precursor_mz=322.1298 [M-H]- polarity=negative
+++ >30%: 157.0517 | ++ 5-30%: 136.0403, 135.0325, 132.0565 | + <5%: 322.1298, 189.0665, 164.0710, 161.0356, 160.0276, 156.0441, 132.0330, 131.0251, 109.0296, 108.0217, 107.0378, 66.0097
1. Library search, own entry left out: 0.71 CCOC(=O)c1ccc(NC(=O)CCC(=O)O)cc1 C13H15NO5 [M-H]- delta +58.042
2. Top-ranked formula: C17H17N5O2
3. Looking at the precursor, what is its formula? C17H16N5O2-
4. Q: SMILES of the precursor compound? N1C(N)=NC(c2ccc(O)c(OCC)c2)n2c1nc1ccccc12
5. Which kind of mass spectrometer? Orbitrap ID-X, MSn scans merged into one pseudo-MS2
6. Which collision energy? NCE 20/30/40/60 merged
